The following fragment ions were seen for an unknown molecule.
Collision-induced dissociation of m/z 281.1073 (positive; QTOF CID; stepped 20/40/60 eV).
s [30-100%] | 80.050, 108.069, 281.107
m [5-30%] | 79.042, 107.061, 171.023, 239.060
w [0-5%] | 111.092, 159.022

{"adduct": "[M+H]+", "neutral_losses": "C3H6 (propene) to 239.060", "formula": "C12H16N4O2S", "smiles": "n1(C(C)C)cc(S(=O)(=O)Nc2cnccc2C)cn1", "name": "N-(4-methylpyridin-3-yl)-1-(propan-2-yl)-1H-pyrazole-4-sulfonamide"}
